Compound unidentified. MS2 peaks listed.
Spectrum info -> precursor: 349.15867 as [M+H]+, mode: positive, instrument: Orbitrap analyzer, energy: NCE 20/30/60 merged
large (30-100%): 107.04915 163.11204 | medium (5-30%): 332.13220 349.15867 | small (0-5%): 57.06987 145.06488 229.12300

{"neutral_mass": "348.1508", "precursor_ion": "C18H25N2O3S+", "fragments": "332.13220 C18H22NO3S+, 163.11204 C11H15O+, 107.04915 C7H7O+", "neutral_losses": "H3N (ammonia) to 332.13220", "diagnostic_ions": "107.04915 = hydroxybenzyl, 57.06987 = butyl cation", "formula": "C18H24N2O3S", "rdbe": "8", "groups": "imide, primary amine, thioether, benzene ring", "smiles": "CCCCOc1ccc(CCC=C2SC(=O)N(CCN)C2=O)cc1"}
